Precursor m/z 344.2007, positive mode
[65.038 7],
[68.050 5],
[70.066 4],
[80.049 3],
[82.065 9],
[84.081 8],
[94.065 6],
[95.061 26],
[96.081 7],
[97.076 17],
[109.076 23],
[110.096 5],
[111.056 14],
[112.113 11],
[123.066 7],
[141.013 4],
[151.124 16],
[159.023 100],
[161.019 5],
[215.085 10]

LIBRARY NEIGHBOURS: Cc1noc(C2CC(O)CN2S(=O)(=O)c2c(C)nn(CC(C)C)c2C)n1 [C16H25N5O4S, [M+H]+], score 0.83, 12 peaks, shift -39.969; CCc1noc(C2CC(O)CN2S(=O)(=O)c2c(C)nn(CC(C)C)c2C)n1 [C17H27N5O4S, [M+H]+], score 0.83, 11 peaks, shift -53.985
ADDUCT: [M+H]+
NEUTRAL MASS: 343.1930
CANDIDATE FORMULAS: C16H29N3O3S (+1.3 ppm), C15H31ClFNO4 (+2.5 ppm), C16H26FN3O4 (+7.8 ppm), C13H31Cl2N5O (+8.3 ppm); 35 CHNOPSFCl formulas within 10 ppm
FORMULA: C16H29N3O3S
FRAGMENTS: 215.085 C9H15N2O2S+; 151.124 C9H15N2+; 112.113 C7H14N+; 109.076 C6H9N2+; 97.076 C5H9N2+; 95.061 C5H7N2+; 84.081 C5H10N+; 82.065 C5H8N+
GROUPS: alcohol, sulfonamide, piperidine, pyrazole
NAME: 1-(1-{[3,5-dimethyl-1-(2-methylpropyl)-1H-pyrazol-4-yl]sulfonyl}piperidin-3-yl)ethan-1-ol
SMILES: Cc1nn(CC(C)C)c(C)c1S(=O)(=O)N1CCCC(C(C)O)C1
INSTRUMENT: Bruker timsTOF Pro 2
COLLISION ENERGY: 60 eV
CCS: 179.5
